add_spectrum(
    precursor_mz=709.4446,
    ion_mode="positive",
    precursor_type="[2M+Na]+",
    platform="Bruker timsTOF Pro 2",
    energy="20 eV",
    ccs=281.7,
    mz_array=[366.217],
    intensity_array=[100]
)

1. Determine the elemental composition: C20H29N3O2
2. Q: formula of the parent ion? C40H58N6NaO4+
3. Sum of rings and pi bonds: 8
